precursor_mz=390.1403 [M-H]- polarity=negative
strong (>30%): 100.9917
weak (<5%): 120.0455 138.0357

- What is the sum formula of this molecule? C17H24ClF2N3O3
- Label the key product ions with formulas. 120.0455 C7H6NO-, 100.9917 C3H2ClN2-
- Suggested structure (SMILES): n1cc(Cl)cn1CC1CC(O)C(NC(=O)C2(OC)CCC(F)(F)CC2)C1
- Which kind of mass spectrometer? Bruker timsTOF Pro 2
- Energy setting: 60 eV
- Collision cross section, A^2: 191.7
